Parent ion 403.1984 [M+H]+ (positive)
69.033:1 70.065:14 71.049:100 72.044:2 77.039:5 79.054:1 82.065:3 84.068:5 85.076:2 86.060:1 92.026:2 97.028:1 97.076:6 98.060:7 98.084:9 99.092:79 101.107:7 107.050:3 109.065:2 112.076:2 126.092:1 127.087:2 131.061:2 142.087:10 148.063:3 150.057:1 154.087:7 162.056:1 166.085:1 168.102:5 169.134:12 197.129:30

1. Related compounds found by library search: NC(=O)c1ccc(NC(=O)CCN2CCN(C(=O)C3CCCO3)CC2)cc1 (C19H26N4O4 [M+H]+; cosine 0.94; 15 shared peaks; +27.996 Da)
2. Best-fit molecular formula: C20H26N4O5
3. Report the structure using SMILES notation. COc1ccc(OCc2noc(CN3CCN(C(=O)C4CCCO4)CC3)n2)cc1
4. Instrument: Bruker timsTOF Pro 2
5. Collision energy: 60 eV
6. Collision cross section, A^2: 183.6
